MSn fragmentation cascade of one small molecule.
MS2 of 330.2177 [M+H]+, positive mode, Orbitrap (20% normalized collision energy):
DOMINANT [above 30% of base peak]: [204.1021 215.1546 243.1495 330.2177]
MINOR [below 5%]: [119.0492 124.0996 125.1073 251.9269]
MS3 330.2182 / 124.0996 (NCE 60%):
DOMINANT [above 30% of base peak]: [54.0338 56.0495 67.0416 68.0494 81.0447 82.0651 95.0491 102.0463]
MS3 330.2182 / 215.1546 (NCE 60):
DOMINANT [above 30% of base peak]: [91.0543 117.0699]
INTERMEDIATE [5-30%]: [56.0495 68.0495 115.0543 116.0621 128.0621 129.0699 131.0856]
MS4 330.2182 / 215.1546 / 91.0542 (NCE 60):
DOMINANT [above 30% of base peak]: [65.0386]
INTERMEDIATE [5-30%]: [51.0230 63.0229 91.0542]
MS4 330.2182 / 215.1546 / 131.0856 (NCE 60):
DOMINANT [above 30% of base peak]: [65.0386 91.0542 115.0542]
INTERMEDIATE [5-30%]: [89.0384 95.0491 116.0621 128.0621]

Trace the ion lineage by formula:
C19H28N3O2+, minus C12H16NO2 gives C7H12N2+
C19H28N3O2+, minus C5H9NO2 gives C14H19N2+, minus C7H12N2 gives C7H7+
C19H28N3O2+, minus C5H9NO2 gives C14H19N2+, minus C4H8N2 gives C10H11+
Formula	C19H27N3O2
Smiles	O=C(c1ccc(CN2CCOCC2)cc1)N1CCN(C2CC2)CC1
Name	Bavisant
